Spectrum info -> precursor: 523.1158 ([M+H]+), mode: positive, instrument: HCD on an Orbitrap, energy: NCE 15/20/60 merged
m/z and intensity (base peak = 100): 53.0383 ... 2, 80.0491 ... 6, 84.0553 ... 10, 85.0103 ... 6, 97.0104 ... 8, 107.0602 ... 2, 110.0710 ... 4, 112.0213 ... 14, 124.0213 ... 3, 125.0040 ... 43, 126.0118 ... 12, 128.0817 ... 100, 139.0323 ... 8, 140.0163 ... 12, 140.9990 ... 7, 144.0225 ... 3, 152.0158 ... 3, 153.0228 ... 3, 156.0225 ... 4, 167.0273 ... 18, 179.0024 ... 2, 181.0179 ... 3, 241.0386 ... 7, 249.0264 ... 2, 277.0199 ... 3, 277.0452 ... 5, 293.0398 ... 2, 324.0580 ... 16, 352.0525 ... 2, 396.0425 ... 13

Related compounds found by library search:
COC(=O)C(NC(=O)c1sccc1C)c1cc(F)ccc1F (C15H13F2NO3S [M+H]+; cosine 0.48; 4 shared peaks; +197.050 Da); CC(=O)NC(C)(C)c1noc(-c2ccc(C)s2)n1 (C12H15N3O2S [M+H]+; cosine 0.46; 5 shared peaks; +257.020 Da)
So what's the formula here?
C19H22N8O6S2
Chemical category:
Organoheterocyclic compounds > Lactams > Beta lactams
So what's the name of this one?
cefoselisum
Assigned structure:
n1(CC2=C(C(=O)O)N3C(=O)C(NC(=O)C(=NOC)c4csc(N)n4)C3SC2)ccc(=N)n1CCO
